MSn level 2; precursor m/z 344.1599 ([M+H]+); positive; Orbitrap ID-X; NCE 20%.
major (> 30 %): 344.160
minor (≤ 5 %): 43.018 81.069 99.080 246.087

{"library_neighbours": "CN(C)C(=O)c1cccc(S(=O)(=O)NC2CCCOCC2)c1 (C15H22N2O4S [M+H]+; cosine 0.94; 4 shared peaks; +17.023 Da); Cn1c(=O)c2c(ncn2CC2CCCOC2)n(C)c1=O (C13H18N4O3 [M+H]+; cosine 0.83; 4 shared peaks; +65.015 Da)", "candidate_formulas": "C13H22ClN7O2 (+0.8 ppm), C18H21N3O4 (-1.7 ppm), C11H18FN9O3 (+2.8 ppm), C11H26FN5O2S2 (+4.2 ppm); 24 CHNOPSFCl formulas within 5 ppm", "formula": "C18H21N3O4", "fragments": "246.087 C12H12N3O3+; 99.080 C6H11O+", "smiles": "COC(=O)c1ccc(C(=O)Nc2cnn(CC3CCCCO3)c2)cc1"}
